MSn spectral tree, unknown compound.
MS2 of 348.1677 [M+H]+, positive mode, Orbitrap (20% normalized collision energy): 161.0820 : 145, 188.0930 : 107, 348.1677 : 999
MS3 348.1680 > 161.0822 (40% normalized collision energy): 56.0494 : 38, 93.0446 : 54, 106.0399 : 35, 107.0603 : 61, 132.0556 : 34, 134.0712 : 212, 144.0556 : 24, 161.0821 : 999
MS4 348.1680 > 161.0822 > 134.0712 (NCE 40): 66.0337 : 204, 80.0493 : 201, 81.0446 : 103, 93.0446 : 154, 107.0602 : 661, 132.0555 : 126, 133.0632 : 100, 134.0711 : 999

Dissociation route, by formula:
C17H18N9+ -(C9H9N5)-> C8H9N4+ -(CHN)-> C7H8N3+
Q: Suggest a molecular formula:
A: C17H17N9
Q: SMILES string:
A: c1cnn(-c2cc(N3CCN(c4nccn5nccc45)CC3)ncn2)c1
